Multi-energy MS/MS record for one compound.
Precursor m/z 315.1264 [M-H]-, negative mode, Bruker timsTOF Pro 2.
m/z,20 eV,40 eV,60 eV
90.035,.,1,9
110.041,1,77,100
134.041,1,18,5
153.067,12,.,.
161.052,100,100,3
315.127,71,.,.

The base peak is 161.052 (C9H6FN2-) when the collision energy is low and 110.041 (C6H5FN-) when it is high.
{"formula": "C16H17FN4O2", "smiles": "CC1NC(=O)CCC1NC(=O)c1cc(F)ccc1-n1ccnc1"}
